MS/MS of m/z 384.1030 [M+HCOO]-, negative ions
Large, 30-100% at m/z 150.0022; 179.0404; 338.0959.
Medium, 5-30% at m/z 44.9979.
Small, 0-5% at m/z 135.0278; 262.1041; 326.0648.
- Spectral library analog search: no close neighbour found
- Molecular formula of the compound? C18H17N3O2S
- Assigned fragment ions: 338.0959 C18H16N3O2S-, 179.0404 C9H9NOS-
- Mass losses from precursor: CH2O2 (formic acid from the adduct) to 338.0959
- Give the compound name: N-(4-{[(5-PHENYL-1,3,4-OXADIAZOL-2-YL)METHYL]SULFANYL}PHENYL)PROPANAMIDE
- SMILES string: CCC(=O)Nc1ccc(SCc2nnc(-c3ccccc3)o2)cc1
- Instrument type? Orbitrap ID-X
- CE: merged NCE 15/20/60
